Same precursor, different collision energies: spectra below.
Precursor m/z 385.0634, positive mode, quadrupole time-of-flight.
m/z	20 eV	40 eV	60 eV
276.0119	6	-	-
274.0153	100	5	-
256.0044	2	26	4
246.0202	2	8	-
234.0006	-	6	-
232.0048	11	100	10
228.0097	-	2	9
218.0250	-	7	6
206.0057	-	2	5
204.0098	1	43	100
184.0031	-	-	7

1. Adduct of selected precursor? [M+H]+
2. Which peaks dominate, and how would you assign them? 274.0153 C11H7F3NO2S+; 256.0044 C11H5F3NOS+
3. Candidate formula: C17H12F4N2O2S
4. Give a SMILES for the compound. O=C(CC1Sc2ccc(C(F)(F)F)cc2NC1=O)Nc1ccc(F)cc1
